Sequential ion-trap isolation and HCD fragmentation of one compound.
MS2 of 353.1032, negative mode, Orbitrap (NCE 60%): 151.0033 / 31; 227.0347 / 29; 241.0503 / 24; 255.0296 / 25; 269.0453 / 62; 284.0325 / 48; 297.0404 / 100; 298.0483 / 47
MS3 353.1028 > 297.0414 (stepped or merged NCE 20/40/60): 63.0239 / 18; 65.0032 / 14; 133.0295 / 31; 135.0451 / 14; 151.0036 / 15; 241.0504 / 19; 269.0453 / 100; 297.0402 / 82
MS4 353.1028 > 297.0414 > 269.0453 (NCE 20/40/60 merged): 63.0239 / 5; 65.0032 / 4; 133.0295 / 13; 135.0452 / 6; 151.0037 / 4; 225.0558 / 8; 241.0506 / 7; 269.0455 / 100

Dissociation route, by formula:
C20H17O6- -(C4H8)-> C16H9O6- -(CO)-> C15H9O5-
{"adduct": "[M-H]-", "formula": "C20H18O6", "np_class": "Shikimates and Phenylpropanoids > Isoflavonoids > Isoflavones", "name": "Glycyrrhisoflavone", "smiles": "CC(C)=CCc1cc(-c2coc3cc(O)cc(O)c3c2=O)cc(O)c1O"}
